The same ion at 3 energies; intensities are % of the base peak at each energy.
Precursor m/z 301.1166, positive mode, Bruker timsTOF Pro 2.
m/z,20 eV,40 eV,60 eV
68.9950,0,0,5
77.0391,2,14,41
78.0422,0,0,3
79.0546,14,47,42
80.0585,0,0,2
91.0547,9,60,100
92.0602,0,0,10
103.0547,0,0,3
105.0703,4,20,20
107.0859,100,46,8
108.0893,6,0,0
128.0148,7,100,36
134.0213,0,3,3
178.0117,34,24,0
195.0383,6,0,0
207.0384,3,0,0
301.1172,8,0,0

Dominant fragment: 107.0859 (C8H11+) at low energy, 91.0547 (C7H7+) at high energy.
- Identify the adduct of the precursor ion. [M+H-H2O]+
- Which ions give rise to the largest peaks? 178.0117 C6H3F3NO2+; 107.0859 C8H11+; 105.0703 C8H9+; 91.0547 C7H7+; 79.0546 C6H7+; 77.0391 C6H5+
- Formula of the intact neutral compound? C14H17F3N2O3
- Give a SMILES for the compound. C1CC1(CNC(=O)c1c(C)noc1C(F)(F)F)C1(O)CCC1
